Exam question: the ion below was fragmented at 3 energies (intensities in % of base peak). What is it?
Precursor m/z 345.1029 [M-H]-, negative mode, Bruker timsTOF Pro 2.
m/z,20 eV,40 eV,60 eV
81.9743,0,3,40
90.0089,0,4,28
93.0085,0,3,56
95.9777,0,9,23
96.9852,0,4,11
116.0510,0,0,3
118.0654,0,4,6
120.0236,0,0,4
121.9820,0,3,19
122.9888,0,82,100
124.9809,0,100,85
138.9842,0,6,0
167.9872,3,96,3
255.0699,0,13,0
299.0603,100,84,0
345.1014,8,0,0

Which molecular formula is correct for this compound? C16H18N4O3S. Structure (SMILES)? CCOC(=O)Nc1scnc1C(=O)NCC1(c2ccncc2)CC1.
